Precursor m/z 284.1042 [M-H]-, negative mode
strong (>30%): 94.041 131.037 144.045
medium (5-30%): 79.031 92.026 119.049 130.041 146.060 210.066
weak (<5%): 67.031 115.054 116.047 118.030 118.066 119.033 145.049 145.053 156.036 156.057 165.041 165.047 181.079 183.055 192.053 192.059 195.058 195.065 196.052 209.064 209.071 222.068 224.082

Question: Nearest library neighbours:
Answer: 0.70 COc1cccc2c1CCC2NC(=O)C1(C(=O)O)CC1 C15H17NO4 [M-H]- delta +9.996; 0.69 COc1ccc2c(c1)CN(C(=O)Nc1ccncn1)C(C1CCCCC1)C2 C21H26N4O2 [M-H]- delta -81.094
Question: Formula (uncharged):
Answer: C15H15N3O3
Question: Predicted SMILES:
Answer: COc1cccc2c1CCN(c1ncncc1C(=O)O)C2
Question: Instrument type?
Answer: Bruker timsTOF Pro 2
Question: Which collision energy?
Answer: 60 eV
Question: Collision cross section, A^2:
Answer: 236.3
